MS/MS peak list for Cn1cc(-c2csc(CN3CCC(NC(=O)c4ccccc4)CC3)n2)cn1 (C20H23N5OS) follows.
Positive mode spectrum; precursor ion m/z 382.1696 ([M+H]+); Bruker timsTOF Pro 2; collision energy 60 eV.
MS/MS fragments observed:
(77.039,26) [C6H5+]  (105.034,100) [C7H5O+]  (138.025,30) [C6H6N2S+]  (174.092,17) [C11H12NO+]  (178.044,3) [C8H8N3S+]
CCS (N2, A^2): 195.4
